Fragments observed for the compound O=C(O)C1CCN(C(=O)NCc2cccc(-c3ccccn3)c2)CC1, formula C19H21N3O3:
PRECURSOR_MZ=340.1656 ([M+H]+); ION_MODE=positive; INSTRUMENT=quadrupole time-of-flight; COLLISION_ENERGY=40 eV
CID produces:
over 30%: 112.0760 [C6H10NO+] 168.0814 [C12H10N+] 211.0872 [C13H11N2O+]
5 to 30%: 84.0816 [C5H10N+] 130.0869 [C6H12NO2+] 167.0735 [C12H9N+]
up to 5%: 94.0656 [C6H8N+] 110.0601 [C6H8NO+] 128.0710 [C6H10NO2+] 156.0661 [C7H10NO3+]
